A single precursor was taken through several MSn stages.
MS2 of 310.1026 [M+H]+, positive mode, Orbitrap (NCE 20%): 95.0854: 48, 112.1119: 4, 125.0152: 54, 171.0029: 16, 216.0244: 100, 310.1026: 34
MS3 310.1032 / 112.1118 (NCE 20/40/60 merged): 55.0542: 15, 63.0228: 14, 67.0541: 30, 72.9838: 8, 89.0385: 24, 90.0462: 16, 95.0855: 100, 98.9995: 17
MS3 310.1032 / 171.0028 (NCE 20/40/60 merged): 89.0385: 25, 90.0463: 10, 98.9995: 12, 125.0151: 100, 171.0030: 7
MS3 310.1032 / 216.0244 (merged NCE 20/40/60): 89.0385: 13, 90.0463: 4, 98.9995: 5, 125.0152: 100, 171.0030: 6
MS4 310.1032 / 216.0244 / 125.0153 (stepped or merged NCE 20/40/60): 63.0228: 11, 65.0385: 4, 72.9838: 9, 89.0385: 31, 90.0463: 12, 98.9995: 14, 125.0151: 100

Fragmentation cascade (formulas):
C16H21ClNOS+, minus C9H7ClOS gives C7H14N+
C16H21ClNOS+, minus C8H13NO gives C8H8ClS+
C16H21ClNOS+, minus C7H10 gives C9H11ClNOS+, minus C2H5NOS gives C7H6Cl+
Based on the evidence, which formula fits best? C16H20ClNOS. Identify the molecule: N-bicyclo[2.2.1]hept-2-yl-2-[(2-chlorobenzyl)sulfanyl]acetamide. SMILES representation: O=C(CSCc1ccccc1Cl)NC1CC2CCC1C2.
